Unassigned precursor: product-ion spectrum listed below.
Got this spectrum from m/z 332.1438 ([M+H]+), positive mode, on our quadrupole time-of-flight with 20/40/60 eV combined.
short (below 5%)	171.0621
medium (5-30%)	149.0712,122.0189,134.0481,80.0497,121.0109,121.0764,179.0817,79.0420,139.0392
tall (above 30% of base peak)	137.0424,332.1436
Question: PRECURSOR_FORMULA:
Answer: C17H22N3O2S+
Question: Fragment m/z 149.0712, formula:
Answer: C8H9N2O+
Question: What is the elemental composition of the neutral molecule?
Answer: C17H21N3O2S
Question: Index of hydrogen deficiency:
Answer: 9
Question: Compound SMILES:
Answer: CSc1ccc(CNC(=O)CCc2c(C)nc(=O)[nH]c2C)cc1
Question: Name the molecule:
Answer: 3-(4,6-dimethyl-2-oxo-1,2-dihydropyrimidin-5-yl)-N-{[4-(methylsulfanyl)phenyl]methyl}propanamide
